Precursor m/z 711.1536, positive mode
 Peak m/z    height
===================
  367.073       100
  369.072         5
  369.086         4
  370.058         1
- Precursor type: [2M+Na]+
- What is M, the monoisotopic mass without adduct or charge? 344.0831
- Molecular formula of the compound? C17H16N2O4S
- MS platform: Bruker timsTOF Pro 2
- CE: 20 eV
- CCS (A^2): 243.7
